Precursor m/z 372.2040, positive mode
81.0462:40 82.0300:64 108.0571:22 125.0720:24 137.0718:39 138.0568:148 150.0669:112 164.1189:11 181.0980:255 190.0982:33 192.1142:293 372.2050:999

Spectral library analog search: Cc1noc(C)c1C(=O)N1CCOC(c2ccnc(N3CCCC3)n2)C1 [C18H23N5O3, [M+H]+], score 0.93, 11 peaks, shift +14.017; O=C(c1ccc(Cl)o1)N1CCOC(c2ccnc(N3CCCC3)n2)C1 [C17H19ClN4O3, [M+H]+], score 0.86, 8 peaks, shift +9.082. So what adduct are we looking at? [M+H]+. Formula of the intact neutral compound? C19H25N5O3. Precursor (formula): C19H26N5O3+. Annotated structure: CCc1onc(C)c1C(=O)N1CCOC(c2ccnc(N3CCCC3)n2)C1. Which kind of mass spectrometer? Bruker timsTOF Pro 2. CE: stepped 20/40/60 eV. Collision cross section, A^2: 188.5.
